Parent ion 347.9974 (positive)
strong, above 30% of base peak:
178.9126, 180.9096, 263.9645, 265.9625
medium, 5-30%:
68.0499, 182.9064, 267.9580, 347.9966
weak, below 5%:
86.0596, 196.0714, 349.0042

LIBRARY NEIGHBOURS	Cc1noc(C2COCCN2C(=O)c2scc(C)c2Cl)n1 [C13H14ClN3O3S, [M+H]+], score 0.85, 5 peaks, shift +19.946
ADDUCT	[M+H]+
CANDIDATE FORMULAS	C9H14ClNO7S2 (+0.3 ppm), C12H11Cl2N3O3S (+0.9 ppm), C17H6N3O2PS (-4.9 ppm), C14H7FN3O3PS (-8.2 ppm), C8H15ClN3O4PS2 (-8.3 ppm); 106 CHNOPSFCl formulas within 10 ppm
FORMULA	C12H11Cl2N3O3S
FRAGMENTS	263.9645 C9H8Cl2NO2S+; 178.9126 C5HCl2OS+; 68.0499 C4H6N+
SMILES	Cc1noc(C2CC(O)CN2C(=O)c2cc(Cl)sc2Cl)n1
INSTRUMENT	Bruker timsTOF Pro 2
COLLISION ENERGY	20 eV
CCS	171.4
